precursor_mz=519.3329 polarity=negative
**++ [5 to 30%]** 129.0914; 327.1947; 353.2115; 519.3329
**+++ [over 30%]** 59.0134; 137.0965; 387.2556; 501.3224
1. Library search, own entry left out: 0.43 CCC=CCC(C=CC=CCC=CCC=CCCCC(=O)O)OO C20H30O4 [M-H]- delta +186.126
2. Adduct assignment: [M-H]-
3. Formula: C30H48O7
4. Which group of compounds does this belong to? Lipids and lipid-like molecules / Steroids and steroid derivatives
5. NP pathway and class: Terpenoids / Triterpenoids / Cucurbitane triterpenoids
6. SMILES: CC12CC(=O)C3(C)C4CC(O)C(O)C(C)(C)C4=CCC3C1(C)CC(O)C2C(C)(O)C(=O)CCC(C)(C)O
7. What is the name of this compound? Cucurbitacin IIb
8. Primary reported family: Cucurbitaceae
9. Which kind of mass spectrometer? Orbitrap ID-X
10. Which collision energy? stepped or merged NCE 20/30/60
